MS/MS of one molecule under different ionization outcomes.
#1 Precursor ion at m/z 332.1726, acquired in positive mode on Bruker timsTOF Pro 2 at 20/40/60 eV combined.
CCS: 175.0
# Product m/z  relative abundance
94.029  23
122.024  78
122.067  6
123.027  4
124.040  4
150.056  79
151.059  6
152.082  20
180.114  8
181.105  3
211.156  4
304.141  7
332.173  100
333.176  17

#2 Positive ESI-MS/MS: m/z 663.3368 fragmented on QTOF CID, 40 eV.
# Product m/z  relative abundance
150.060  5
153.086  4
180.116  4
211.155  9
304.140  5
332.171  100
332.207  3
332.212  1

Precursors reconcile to 331.1653 from 332.1726 as [M+H]+; 331.1648 from 663.3368 as [2M+H]+.
Q: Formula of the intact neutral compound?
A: C16H21N5O3
Q: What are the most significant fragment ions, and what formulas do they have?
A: from the [M+H]+ precursor, 304.141 C14H18N5O3+; 152.082 C7H10N3O+; 150.056 C8H8NO2+; 122.024 C6H4NO2+; 94.029 C5H4NO+
Q: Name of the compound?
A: 2-ethoxy-N-methyl-N-{[(2S,3S)-3-(1H-1,2,4-triazol-5-yl)oxolan-2-yl]methyl}pyridine-3-carboxamide
Q: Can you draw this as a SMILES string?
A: CCOc1ncccc1C(=O)N(C)CC1OCCC1c1ncn[nH]1
